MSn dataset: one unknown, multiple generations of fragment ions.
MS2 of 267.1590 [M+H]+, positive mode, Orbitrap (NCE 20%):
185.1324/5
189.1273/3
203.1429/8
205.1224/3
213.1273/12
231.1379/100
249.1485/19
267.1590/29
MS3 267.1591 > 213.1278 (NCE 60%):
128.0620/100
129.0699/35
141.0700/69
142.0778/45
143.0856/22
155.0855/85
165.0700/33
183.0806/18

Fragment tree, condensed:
C15H23O4+ -(H6O3)-> C15H17O+
Q: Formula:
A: C15H22O4
Q: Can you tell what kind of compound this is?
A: Lipids and lipid-like molecules > Prenol lipids > Terpene lactones
Q: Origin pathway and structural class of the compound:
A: Terpenoids; Sesquiterpenoids; Guaiane sesquiterpenoids
Q: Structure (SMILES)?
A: OC1(C)CCC2C1CC1=C(C)C(=O)OC1CC2(C)O
Q: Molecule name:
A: Zedoalactone c
Q: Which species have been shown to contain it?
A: Curcuma zedoaria, Curcuma phaeocaulis, Curcuma aeruginosa
